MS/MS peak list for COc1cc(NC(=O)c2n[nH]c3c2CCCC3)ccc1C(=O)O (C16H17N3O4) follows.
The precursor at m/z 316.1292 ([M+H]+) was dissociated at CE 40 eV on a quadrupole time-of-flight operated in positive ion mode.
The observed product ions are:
strong: 149.071, 150.055. medium: 151.039, 298.119. weak: 176.035.
Collision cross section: 178.4
